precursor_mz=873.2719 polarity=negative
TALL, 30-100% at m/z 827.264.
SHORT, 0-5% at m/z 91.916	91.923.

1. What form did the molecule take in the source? [M+HCOO]-
2. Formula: C30H52O26
3. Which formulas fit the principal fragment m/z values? 827.264 C30H51O26-
4. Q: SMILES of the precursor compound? OCC1OC(OC2(COC3(COC4(COC5(CO)OC(CO)C(O)C5O)OC(CO)C(O)C4O)OC(CO)C(O)C3O)OC(CO)C(O)C2O)C(O)C(O)C1O
5. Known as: 1F-Fructofuranosylnystose
6. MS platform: Orbitrap ID-X
7. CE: NCE 15
